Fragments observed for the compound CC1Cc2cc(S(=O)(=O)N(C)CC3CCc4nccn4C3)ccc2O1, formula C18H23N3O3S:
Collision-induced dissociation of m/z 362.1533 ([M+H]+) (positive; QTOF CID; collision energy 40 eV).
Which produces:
82.0531=0.427 C4H6N2+
95.0608=0.146 C5H7N2+
96.0684=0.112 C5H8N2+
121.0765=1.000 C7H9N2+
122.0837=0.583 C7H10N2+
133.0653=0.130 C9H9O+
136.1000=0.170 C8H12N2+
150.1032=0.212 C8H12N3+
164.1188=0.155 C9H14N3+
197.0271=0.235 C9H9O3S+
362.1538=0.732 C18H24N3O3S+
Collision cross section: 186.4
